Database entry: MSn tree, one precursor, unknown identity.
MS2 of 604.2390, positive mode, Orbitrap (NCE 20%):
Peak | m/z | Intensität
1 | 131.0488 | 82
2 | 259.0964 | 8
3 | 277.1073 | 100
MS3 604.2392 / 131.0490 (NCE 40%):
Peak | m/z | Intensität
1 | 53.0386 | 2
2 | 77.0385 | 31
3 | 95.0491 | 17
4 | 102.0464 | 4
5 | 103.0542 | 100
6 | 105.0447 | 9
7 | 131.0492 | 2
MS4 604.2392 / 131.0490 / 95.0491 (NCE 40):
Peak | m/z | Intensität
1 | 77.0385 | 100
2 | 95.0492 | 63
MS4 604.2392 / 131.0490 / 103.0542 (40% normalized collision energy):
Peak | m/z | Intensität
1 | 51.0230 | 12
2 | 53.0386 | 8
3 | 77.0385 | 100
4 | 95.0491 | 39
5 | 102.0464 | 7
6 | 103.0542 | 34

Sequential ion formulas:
C30H38NO12+, minus C21H31NO11 gives C9H7O+, minus C3 gives C6H7O+
C30H38NO12+, minus C21H31NO11 gives C9H7O+, minus CO gives C8H7+
- What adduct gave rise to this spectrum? [M+NH4]+
- Molecular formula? C30H34O12
- Structural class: Phenylpropanoids and polyketides > Cinnamic acids and derivatives > Cinnamic acid esters
- Structure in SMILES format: OC1C(OCC2OC(OC(=O)C=Cc3ccccc3)C(O)C(O)C2O)OC(C)C(O)C1OC(=O)C=Cc1ccccc1
